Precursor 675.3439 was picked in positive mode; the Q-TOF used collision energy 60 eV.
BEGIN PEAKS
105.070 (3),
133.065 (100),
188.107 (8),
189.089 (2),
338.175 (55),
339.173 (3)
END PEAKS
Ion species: [2M+H]+
From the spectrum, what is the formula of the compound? C21H23NO3
Main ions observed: 338.175 C21H24NO3+; 188.107 C12H14NO+; 133.065 C9H9O+
Please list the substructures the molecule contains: carboxylic acid, amide, benzene ring, piperidine
Identify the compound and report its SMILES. Cc1ccc(C(=O)N2CCC(c3ccccc3C(=O)O)CC2)cc1C
